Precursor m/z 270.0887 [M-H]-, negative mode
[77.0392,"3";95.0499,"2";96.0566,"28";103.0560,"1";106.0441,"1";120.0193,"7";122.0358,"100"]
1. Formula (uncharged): C14H13N3O3
2. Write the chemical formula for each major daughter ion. 122.0358 C5H4N3O-; 120.0193 C5H2N3O-; 96.0566 C4H6N3-
3. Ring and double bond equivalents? 10
4. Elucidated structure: Cc1cc(NC(=O)C2Cc3ccccc3C(=O)O2)[nH]n1
5. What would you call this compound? N-(3-methyl-1H-pyrazol-5-yl)-1-oxo-3,4-dihydro-1H-2-benzopyran-3-carboxamide
6. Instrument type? Bruker timsTOF Pro 2
7. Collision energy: 60 eV
8. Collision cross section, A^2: 162.0
